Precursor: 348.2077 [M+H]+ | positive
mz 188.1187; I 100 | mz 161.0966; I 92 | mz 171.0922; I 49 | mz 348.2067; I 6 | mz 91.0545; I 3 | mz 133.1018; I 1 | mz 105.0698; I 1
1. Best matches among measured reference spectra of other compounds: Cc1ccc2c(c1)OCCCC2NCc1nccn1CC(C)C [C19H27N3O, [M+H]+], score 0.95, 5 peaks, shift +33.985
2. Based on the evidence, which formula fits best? C22H25N3O
3. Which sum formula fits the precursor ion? C22H26N3O+
4. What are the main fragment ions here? 188.1187 C11H14N3+, 171.0922 C11H11N2+, 161.0966 C11H13O+
5. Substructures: secondary amine, benzene ring, imidazole
6. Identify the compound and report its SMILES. Cc1ccc2c(c1)OCCCC2NCc1nccn1Cc1ccccc1
7. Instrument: Bruker timsTOF Pro 2
8. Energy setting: 20 eV
9. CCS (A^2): 180.8
